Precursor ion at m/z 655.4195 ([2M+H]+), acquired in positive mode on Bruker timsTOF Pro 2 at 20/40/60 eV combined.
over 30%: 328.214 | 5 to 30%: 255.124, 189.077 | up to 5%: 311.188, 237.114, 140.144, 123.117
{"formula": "C18H25N5O", "fragments": "328.214 C18H26N5O+; 255.124 C14H15N4O+; 189.077 C9H9N4O+", "smiles": "O=C(NC1CC(C)(C)NC(C)(C)C1)c1ncn(-c2ccccc2)n1"}
